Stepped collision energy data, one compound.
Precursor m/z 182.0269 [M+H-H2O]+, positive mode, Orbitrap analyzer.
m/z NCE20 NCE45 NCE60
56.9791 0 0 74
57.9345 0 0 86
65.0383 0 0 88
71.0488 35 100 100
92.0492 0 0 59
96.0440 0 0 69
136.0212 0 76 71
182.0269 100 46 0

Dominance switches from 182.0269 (C8H8NO2S+) to 71.0488 (C4H7O+) across the collision energy range.
Q: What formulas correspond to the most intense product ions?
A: 136.0212 C7H6NS+; 71.0488 C4H7O+
Q: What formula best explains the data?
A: C8H9NO3S
Q: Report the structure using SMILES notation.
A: O=C(O)c1csc(C2CCCO2)n1
